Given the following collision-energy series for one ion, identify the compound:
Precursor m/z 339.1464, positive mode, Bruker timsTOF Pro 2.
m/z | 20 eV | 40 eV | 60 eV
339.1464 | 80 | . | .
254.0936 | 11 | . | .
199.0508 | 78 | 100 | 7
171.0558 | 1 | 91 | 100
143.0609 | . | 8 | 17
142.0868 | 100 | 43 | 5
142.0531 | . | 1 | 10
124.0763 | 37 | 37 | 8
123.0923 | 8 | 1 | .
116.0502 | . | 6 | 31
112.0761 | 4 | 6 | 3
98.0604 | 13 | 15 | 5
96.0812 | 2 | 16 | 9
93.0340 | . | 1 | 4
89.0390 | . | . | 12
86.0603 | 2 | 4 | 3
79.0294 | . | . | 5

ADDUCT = [M+H]+
FRAGMENTS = 254.0936 C14H12N3O2+, 199.0508 C11H7N2O2+, 171.0558 C10H7N2O+, 143.0609 C9H7N2+, 124.0763 C7H10NO+, 116.0502 C8H6N+, 98.0604 C5H8NO+, 96.0812 C6H10N+
FORMULA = C18H18N4O3
SMILES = O=C(c1cccc(Oc2cnccn2)c1)N1CC(N2CCCC2=O)C1
